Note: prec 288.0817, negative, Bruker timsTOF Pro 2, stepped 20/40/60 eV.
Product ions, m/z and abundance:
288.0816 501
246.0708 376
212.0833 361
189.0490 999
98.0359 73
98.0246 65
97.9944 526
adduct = [M-H]-
formula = C14H15N3O2S
smiles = CC(=O)NCC(=O)Nc1nc(Cc2ccccc2)cs1
